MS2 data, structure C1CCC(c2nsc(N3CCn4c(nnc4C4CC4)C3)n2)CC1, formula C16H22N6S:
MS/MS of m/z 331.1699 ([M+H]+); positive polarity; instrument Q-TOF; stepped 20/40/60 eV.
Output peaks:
**5-30%** 210.106,190.109,163.098,122.072,101.017,68.050
**above 30% of base peak** 331.170
